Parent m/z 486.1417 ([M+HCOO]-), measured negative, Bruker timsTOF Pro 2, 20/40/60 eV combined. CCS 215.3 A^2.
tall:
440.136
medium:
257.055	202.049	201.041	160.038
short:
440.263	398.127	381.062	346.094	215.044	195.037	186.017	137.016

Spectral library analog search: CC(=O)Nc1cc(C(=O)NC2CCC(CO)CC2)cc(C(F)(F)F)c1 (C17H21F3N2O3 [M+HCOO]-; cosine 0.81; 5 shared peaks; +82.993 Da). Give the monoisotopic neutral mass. 441.1431. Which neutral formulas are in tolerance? C12H26ClF2N5O8 (-0.7 ppm), C21H23ClF3N3O2 (+0.9 ppm), C17H33ClN3O2PS2 (-1.2 ppm); 219 CHNOPSFCl formulas within 10 ppm. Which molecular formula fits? C21H23ClF3N3O2. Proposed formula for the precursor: C22H24ClF3N3O4-. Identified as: N-[2-(4-chlorophenyl)-3-(dimethylamino)propyl]-3-acetamido-5-(trifluoromethyl)benzamide. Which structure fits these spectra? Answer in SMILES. CC(=O)Nc1cc(C(=O)NCC(CN(C)C)c2ccc(Cl)cc2)cc(C(F)(F)F)c1.
